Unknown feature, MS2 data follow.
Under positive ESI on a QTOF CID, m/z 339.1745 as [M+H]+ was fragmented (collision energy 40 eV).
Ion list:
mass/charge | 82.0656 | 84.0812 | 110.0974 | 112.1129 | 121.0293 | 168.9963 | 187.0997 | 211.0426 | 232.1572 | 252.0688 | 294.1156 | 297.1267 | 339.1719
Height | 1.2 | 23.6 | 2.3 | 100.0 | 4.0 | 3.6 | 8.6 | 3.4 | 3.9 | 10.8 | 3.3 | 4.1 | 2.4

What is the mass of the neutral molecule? 338.1664. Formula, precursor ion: C17H27N2O3S+. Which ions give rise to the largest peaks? 297.1267 C14H21N2O3S+, 252.0688 C12H14NO3S+, 232.1572 C14H20N2O+, 211.0426 C10H11O3S+, 187.0997 C12H13NO+, 168.9963 C7H5O3S+, 112.1129 C7H14N+, 84.0812 C5H10N+. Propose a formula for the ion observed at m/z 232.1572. C14H20N2O+. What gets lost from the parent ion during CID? C3H6 (propene) to 297.1267. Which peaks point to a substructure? 84.0812 = tetrahydropyridinium (piperidine type). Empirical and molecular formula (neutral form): C17H26N2O3S. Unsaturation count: 6. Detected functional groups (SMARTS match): amide, tertiary amine, benzene ring, piperidine. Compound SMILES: CCN1CCCC(NC(=O)c2ccc(S(=O)(=O)C(C)C)cc2)C1.
